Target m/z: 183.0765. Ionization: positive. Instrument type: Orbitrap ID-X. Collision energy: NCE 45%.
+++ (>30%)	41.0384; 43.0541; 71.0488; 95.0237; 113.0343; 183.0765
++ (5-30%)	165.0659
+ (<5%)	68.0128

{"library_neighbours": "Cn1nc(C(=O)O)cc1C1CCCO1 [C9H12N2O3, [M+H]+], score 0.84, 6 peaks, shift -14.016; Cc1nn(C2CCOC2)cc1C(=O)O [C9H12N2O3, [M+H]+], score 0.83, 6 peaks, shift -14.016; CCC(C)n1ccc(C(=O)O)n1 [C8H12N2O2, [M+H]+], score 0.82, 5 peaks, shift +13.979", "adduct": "[M+H]+", "neutral_mass": "182.0691", "formula": "C8H10N2O3", "smiles": "O=C(O)c1cn(C2CCOC2)cn1"}
